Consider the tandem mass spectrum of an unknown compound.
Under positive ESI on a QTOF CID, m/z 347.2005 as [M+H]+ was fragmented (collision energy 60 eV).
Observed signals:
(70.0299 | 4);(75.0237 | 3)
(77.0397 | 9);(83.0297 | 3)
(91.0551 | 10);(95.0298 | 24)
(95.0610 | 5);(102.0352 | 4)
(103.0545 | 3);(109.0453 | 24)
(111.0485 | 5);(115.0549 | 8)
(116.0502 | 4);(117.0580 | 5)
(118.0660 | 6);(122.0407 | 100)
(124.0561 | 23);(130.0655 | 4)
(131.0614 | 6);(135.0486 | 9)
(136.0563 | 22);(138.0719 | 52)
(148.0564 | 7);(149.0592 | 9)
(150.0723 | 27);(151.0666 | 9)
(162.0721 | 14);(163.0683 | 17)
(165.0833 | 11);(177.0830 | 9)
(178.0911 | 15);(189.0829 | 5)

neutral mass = 346.1917
precursor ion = C17H24FN6O+
fragments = 163.0683 C9H8FN2+, 150.0723 C9H9FN+, 138.0719 C8H9FN+, 136.0563 C8H7FN+, 124.0561 C7H7FN+, 122.0407 C7H5FN+, 109.0453 C7H6F+, 95.0298 C6H4F+
diagnostic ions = 109.0453 = fluorobenzyl
formula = C17H23FN6O
rdbe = 9
groups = amide; aniline nitrogen; benzene ring; piperazine; aryl fluoride
smiles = CC(C)(C)c1nnnn1CC(=O)N1CCN(c2ccccc2F)CC1
